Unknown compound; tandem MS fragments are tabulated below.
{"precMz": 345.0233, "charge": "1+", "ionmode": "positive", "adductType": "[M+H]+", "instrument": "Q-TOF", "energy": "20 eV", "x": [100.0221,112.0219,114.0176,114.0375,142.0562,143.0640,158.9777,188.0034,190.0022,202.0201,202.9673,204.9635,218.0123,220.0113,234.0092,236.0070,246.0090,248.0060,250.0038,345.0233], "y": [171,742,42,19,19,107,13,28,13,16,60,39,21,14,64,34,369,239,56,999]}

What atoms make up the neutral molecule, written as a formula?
C14H14Cl2N2O2S
Which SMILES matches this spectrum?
Cc1ncsc1CN(C)C(C(=O)O)c1cccc(Cl)c1Cl
